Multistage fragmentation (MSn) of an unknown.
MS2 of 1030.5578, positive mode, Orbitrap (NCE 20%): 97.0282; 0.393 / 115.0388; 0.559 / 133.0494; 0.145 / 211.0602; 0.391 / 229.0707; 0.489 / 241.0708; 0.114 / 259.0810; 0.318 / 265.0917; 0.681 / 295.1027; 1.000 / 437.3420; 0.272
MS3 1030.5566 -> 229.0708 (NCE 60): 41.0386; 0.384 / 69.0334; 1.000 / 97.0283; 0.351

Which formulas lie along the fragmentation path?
C51H84NO20+ -(C41H71NO14)-> C10H13O6+
1. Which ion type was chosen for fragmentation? [M+NH4]+
2. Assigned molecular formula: C51H80O20
3. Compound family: Terpene glycosides
4. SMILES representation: C=C1CCC2(C(=O)O)CCC3(C)C(=CCC4C5(C)CCC(OC6OC(COC7OCC(O)C(OC8OCC(O)C(O)C8O)C7O)C(OC7OCC(O)C(O)C7O)C(O)C6O)C(C)(C)C5CCC43C)C2C1C
